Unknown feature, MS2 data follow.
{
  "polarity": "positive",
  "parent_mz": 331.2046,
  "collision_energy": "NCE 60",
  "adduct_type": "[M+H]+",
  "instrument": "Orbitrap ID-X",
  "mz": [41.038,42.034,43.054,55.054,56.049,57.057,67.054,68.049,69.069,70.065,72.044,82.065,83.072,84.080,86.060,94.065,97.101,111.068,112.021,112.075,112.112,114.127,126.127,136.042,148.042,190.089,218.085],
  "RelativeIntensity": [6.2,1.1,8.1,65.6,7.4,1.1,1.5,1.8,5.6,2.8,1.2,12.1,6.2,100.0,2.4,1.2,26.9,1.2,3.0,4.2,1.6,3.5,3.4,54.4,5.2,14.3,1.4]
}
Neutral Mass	330.1977
Fragments	190.089 C8H16NO2S+, 136.042 C4H10NO2S+, 97.101 C7H13+, 84.080 C5H10N+, 55.054 C4H7+
Formula	C16H30N2O3S
Groups	amide; sulfonamide; piperidine
Smiles	CCCS(=O)(=O)N1CCC(C(=O)NC2CCCCC2C)CC1
